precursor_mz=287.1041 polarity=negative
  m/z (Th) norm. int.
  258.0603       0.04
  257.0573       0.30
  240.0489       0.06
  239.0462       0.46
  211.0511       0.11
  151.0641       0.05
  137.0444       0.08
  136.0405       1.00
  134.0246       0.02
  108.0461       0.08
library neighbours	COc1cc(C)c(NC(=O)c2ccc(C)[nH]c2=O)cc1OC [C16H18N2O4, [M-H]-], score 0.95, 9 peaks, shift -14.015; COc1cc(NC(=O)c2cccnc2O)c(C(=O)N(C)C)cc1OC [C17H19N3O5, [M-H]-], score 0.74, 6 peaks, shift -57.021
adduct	[M-H]-
candidate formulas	C7H18ClFN6O3 (+0.3 ppm), C15H16N2O4 (+1.3 ppm), C10H19F3N2O2S (-1.9 ppm); 39 CHNOPSFCl formulas within 10 ppm
formula	C15H16N2O4
fragments	257.0573 C13H9N2O4-, 239.0462 C13H7N2O3-, 211.0511 C12H7N2O2-, 151.0641 C8H9NO2-, 108.0461 C6H6NO-
groups	amide, methoxy, benzene ring, pyridine
smiles	c1ccc(C(=O)Nc2cc(OC)c(OC)cc2C)c(O)n1
instrument	Bruker timsTOF Pro 2
collision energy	40 eV
ccs	168.6
